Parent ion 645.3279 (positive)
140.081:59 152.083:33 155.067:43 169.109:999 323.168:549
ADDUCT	[2M+H]+
NEUTRAL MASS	322.1605
FORMULA	C16H20F2N4O
SMILES	CC(C)(NCc1nnc2n1CCOCC2)c1ccc(F)c(F)c1
NAME	[2-(3,4-difluorophenyl)propan-2-yl]({5H,6H,8H,9H-[1,2,4]triazolo[4,3-d][1,4]oxazepin-3-yl}methyl)amine
INSTRUMENT	Bruker timsTOF Pro 2
COLLISION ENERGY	40 eV
CCS	235.7
